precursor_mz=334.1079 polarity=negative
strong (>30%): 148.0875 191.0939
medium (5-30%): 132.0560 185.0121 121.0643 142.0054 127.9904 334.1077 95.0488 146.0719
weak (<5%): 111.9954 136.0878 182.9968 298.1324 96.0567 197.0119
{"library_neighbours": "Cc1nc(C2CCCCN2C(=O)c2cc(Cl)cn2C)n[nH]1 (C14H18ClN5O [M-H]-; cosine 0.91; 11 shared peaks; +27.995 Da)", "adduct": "[M-H]-", "candidate_formulas": "C15H18ClN5O2 (+0.8 ppm), C8H20F2N5O5P (-5.5 ppm), C11H24F2NO4PS (+6.0 ppm); 68 CHNOPSFCl formulas within 10 ppm", "formula": "C15H18ClN5O2", "fragments": "191.0939 C9H11N4O-, 185.0121 C7H6ClN2O2-, 148.0875 C8H10N3-, 142.0054 C6H5ClNO-, 132.0560 C7H6N3-", "smiles": "c1(Cl)cc(C(=O)N2CCCCC2c2n[nH]c(C)n2)cnc1OC", "name": "3-chloro-2-methoxy-5-[2-(5-methyl-1H-1,2,4-triazol-3-yl)piperidine-1-carbonyl]pyridine", "instrument": "Bruker timsTOF Pro 2", "collision_energy": "40 eV", "ccs": "182.1"}
